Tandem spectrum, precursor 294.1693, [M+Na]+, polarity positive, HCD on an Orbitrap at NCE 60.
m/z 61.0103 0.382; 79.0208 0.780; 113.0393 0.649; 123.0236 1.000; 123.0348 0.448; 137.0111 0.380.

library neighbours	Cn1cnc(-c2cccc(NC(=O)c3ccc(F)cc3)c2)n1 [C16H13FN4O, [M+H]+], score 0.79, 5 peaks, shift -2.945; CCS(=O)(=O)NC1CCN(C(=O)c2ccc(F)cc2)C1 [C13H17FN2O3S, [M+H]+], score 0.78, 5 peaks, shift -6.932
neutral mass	271.1784
formula	C14H25NO4
rdbe	3
groups	ester; amide; piperidine
name	Ethyl 1-(2-butan-2-yloxyacetyl)piperidine-4-carboxylate
smiles	CCOC(=O)C1CCN(C(=O)COC(C)CC)CC1
